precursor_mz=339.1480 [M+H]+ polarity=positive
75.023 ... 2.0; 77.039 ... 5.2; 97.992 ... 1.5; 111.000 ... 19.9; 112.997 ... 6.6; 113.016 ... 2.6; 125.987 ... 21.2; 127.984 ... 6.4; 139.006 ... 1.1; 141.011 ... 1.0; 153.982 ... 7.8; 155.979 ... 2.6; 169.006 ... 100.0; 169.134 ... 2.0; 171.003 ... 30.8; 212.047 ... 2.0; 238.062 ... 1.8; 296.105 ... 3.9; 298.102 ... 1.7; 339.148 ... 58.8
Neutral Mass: 338.1397
Formula: C17H23ClN2O3
Fragments: 296.105 C15H19ClNO3+, 169.006 C8H6ClO2+, 153.982 C7H3ClO2+, 125.987 C6H3ClO+, 111.000 C6H4Cl+, 77.039 C6H5+
Smiles: COc1ccc(Cl)cc1C(=O)N1CCN(CC2CCCO2)CC1
Instrument: Bruker timsTOF Pro 2
Collision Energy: stepped 20/40/60 eV
Ccs: 185.1
